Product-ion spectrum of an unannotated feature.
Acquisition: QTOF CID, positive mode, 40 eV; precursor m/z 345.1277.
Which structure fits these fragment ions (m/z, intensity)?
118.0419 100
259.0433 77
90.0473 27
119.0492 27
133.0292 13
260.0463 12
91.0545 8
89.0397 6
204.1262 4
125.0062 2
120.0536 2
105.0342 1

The [M+H]+ assignment implies a neutral mass of 345.1277 - 1.0073 = 344.1204 Da.
Entry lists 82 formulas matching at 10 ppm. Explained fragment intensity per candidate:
C11H20N8OS2 +0.8 ppm, 96%
C18H20N2O3S +2.8 ppm, 96%
C10H16N8O6 +3.3 ppm, 96%
C14H20N2O8 -4.5 ppm, 96%
Both C18H20N2O3S and C10H16N8O6 annotate the same product ions, yet the formula is C18H20N2O3S (+2.8 ppm, RDBE 10).
Candidate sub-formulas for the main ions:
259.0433 C14H11O3S+, loss of C4H10N2
204.1262 C12H16N2O+, loss of C6H5O2S
118.0419 C8H6O+, loss of C10H15N2O2S
90.0473 C7H6+, loss of C11H15N2O3S
89.0397 C7H5+, loss of C11H16N2O3S
The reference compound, NC1CCN(C(=O)c2cccc(CS(=O)(=O)c3ccccc3)c2)C1, has the formula C18H20N2O3S.
